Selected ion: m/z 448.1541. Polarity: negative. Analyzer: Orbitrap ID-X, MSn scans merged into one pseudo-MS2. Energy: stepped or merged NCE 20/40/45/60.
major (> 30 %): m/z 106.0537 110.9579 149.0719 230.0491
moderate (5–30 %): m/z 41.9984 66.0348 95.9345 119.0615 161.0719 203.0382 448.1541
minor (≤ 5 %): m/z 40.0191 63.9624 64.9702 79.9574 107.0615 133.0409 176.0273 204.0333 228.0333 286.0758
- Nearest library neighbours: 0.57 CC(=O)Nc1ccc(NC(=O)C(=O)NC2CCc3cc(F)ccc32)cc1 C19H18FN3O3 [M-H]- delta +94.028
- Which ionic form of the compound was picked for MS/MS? [M-H]-
- So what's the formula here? C24H24ClN5O2
- Characteristic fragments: 41.9984 = cyanate
- Identify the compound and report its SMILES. CC(=O)Nc1ccc(NC(=O)C2CCCN(c3ccc(-c4ccc(Cl)cc4)nn3)C2)cc1
